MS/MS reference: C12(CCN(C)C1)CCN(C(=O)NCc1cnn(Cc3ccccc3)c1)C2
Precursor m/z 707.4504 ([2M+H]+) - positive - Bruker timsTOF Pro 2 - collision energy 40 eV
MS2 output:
354.2299 92
196.1453 30
182.1294 8
171.0926 100
167.1190 7
159.0925 21
91.0550 3
CCS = 255.6
